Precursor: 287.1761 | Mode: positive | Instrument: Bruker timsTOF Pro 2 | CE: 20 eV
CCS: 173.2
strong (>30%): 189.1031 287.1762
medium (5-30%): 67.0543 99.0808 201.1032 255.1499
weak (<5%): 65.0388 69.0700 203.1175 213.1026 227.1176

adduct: [M+H]+
neutral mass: 286.1681
precursor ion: C17H23N2O2+
fragments: 201.1032 C12H13N2O+, 189.1031 C11H13N2O+, 67.0543 C5H7+
formula: C17H22N2O2
rdbe: 8
groups: methoxy; aniline nitrogen; benzene ring
smiles: COCC(Nc1cccc(-c2nc(C)c(C)o2)c1)C1CC1
